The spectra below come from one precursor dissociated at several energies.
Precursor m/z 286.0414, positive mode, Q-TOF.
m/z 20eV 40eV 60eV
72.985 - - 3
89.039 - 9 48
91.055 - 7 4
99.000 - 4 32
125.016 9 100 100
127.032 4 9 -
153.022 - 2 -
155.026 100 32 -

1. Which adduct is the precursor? [M+H]+
2. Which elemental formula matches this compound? C11H12ClN3O2S
3. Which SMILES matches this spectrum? COc1cccc(Cl)c1Cn1cnnc1S(C)=O
